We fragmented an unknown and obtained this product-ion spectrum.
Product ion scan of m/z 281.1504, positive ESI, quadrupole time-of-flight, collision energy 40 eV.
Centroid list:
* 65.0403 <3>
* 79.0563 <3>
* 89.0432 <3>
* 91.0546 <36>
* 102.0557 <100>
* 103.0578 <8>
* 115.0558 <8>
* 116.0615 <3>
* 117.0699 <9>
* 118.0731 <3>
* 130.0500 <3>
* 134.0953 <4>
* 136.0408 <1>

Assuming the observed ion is [M+H]+, M is 281.1504 - 1.0073 = 280.1431 Da.
19 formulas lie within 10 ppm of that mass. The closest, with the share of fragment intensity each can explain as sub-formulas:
C14H20N2O4 +2.9 ppm, 94%
C12H17FN6O -5.9 ppm, 96%
C8H21N6O3P +6.6 ppm, 74%
Equal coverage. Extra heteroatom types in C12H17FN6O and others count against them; C14H20N2O4 stands (+2.9 ppm, RDBE 6).
Subformula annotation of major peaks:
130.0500 C5H8NO3+, loss of C9H13NO
117.0699 C9H9+, loss of C5H12N2O4
115.0558 C9H7+, loss of C5H14N2O4
102.0557 C4H8NO2+, loss of C10H13NO2
91.0546 C7H7+, loss of C7H14N2O4; benzyl/tropylium
79.0563 C6H7+, loss of C8H14N2O4
These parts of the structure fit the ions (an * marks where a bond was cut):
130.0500 *C(=O)CN(C)C(=O)OC
117.0699 *CC(*)Cc1ccccc1
115.0558 *CC(*)Cc1ccccc1
102.0557 *CN(C)C(=O)OC
Compound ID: methyl N-{[(1-hydroxy-3-phenylpropan-2-yl)carbamoyl]methyl}-N-methylcarbamate; molecular formula C14H20N2O4; SMILES COC(=O)N(C)CC(=O)NC(CO)Cc1ccccc1
